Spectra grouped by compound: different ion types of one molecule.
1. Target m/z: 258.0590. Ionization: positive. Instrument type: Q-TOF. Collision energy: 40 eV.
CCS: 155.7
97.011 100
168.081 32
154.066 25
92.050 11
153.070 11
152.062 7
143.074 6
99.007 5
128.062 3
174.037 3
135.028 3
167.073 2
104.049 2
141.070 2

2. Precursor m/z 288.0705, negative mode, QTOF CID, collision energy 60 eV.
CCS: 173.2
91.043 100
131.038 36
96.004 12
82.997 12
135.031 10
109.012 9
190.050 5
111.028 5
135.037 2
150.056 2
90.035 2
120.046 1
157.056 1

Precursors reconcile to 289.0779 from 258.0590 as [M+H-CH3OH]+, 289.0778 from 288.0705 as [M-H]-.
Molecular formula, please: C15H15NO3S. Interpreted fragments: from the [M+H-CH3OH]+ precursor, 97.011 C5H5S+; 92.050 C6H6N+. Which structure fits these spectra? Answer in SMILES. COC(=O)c1cccc(NC(=O)CCc2cccs2)c1.
